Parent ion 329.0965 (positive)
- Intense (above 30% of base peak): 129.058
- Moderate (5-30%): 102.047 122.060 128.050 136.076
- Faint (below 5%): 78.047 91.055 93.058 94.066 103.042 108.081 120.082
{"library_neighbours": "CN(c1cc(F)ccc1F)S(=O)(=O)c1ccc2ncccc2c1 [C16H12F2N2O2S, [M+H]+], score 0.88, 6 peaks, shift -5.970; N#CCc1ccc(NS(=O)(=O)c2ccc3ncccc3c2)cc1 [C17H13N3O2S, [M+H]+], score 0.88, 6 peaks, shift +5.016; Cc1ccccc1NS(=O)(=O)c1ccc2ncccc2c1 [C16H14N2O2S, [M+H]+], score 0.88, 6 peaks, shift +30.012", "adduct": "[M+H]+", "neutral_mass": "328.0882", "candidate_formulas": "C17H16N2O3S (+3.2 ppm), C12H17ClN6OS (+5.8 ppm), C17H19ClF2S (+8.6 ppm); 79 CHNOPSFCl formulas within 10 ppm", "formula": "C17H16N2O3S", "fragments": "136.076 C8H10NO+; 129.058 C9H7N+; 128.050 C9H6N+; 122.060 C7H8NO+; 108.081 C7H10N+; 102.047 C8H6+; 93.058 C6H7N+", "name": "N-(3-hydroxy-2,4-dimethylphenyl)quinoline-5-sulfonamide", "smiles": "Oc1c(C)ccc(NS(=O)(=O)c2cccc3ncccc23)c1C", "instrument": "Bruker timsTOF Pro 2", "collision_energy": "60 eV", "ccs": "171.3"}
